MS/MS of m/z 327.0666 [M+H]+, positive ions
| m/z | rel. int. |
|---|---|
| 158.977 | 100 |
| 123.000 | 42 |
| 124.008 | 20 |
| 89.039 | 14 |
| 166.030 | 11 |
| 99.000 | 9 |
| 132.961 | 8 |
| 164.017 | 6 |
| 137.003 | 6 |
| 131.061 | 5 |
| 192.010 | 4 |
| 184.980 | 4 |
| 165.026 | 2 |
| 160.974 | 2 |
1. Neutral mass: 326.0589
2. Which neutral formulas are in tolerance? C12H19ClO6S (+0.7 ppm), C15H16Cl2N2O2 (+1.4 ppm), C9H5F3N10O (-2.0 ppm), C13H20ClFO2S2 (+4.9 ppm), C17H12FN2O2P (-8.3 ppm); 104 CHNOPSFCl formulas within 10 ppm
3. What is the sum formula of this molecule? C15H16Cl2N2O2
4. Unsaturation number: 8
5. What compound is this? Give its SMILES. CCOC1CC(c2nc(Cc3cc(Cl)ccc3Cl)no2)C1
6. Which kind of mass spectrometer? Bruker timsTOF Pro 2
7. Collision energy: 60 eV
8. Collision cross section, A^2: 166.6
